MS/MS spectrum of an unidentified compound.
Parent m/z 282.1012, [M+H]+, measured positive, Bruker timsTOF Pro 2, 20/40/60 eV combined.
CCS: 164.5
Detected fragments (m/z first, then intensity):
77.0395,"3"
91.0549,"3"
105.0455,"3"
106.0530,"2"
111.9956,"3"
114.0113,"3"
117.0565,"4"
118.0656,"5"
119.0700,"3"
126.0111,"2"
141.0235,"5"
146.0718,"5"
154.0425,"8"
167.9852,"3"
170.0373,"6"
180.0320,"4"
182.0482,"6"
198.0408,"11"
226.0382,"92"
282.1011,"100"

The [M+H]+ assignment implies a neutral mass of 282.1012 - 1.0073 = 281.0939 Da.
Note: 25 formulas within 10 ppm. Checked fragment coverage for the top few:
C13H16ClN3O2 +2.9 ppm, 86%
C12H16N3O3P +3.5 ppm, 87%
C11H12FN5O3 +5.4 ppm, 87%
While C13H16ClN3O2 and C12H16N3O3P explain an equal share of the peaks, the assignment goes to C13H16ClN3O2 (+2.9 ppm, RDBE 7).
Identify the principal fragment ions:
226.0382 C9H9ClN3O2+, loss of butene (C4H8)
182.0482 C8H9ClN3+, loss of C5H8O2
180.0320 C8H7ClN3+, loss of C5H10O2
146.0718 C8H8N3+, loss of C5H9ClO2
Fragment-to-structure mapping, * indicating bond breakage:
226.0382 *n1nc(C)c2c(C(=O)O)c(Cl)c(C)nc21
182.0482 *c1c(Cl)c(C)nc2c1c(C)nn2*
180.0320 *c1c(Cl)c(C)nc2c1c(C)nn2*
We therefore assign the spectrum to CCCCn1nc(C)c2c(C(=O)O)c(Cl)c(C)nc21, a compound of formula C13H16ClN3O2.
